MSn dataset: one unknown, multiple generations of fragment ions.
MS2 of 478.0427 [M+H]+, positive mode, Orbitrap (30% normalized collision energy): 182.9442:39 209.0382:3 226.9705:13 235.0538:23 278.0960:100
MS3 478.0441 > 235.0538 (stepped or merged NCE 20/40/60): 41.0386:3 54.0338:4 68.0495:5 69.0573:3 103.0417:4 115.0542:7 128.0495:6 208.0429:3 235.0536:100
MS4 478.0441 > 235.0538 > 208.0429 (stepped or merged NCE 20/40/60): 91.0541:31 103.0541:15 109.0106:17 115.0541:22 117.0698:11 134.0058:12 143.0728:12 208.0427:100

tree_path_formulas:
C20H21BrN3O4S+ -(C9H10BrNO2)-> C11H11N2O2S+ -(CHN)-> C10H10NO2S+
- MolecularFormula: C20H20BrN3O4S
- What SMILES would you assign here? O=C(OCCN1CCN(C2=NS(=O)(=O)c3ccccc32)CC1)c1ccccc1Br
